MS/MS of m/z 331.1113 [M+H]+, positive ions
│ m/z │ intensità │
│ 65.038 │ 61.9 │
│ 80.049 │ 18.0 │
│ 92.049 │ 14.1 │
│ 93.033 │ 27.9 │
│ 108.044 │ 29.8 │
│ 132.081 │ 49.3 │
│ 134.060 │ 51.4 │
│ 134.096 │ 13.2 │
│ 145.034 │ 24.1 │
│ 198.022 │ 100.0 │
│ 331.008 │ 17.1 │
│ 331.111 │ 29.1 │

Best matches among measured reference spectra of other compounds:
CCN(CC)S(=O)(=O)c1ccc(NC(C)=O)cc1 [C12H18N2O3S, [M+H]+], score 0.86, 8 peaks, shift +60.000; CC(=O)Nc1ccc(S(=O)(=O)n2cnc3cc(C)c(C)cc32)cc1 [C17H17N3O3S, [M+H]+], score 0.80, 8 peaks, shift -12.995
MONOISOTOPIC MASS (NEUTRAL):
330.1038
Neutral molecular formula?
C17H18N2O3S
Compound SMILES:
CC(=O)Nc1ccc(S(=O)(=O)N2CCc3ccccc3C2)cc1
Instrument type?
Orbitrap ID-X, MSn scans merged into one pseudo-MS2
Collision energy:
merged NCE 20/30/40/60
